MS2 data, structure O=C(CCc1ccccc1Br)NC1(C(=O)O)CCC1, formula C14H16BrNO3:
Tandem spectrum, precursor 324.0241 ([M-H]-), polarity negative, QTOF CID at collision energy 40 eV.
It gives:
n, m/e, rel. int.
1, 78.9193, 34
2, 86.0248, 13
3, 96.0457, 20
4, 114.0560, 100
CCS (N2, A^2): 171.7
